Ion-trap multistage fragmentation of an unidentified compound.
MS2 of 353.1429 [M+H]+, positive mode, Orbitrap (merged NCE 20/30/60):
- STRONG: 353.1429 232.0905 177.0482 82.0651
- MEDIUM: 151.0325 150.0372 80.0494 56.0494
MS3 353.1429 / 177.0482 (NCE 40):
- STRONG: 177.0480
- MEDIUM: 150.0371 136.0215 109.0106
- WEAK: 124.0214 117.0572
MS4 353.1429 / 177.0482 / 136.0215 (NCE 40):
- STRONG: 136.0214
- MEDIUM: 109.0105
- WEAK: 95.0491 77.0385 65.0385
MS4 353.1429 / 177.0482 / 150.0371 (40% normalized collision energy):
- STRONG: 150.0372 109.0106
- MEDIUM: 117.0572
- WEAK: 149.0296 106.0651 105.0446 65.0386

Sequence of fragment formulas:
C19H21N4OS+, minus C10H12N2O gives C9H9N2S+, minus C2H3N gives C7H6NS+
C19H21N4OS+, minus C10H12N2O gives C9H9N2S+, minus CHN gives C8H8NS+
formula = C19H20N4OS
smiles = O=C(CN1CCN(c2nc3ccccc3s2)CC1)Nc1ccccc1
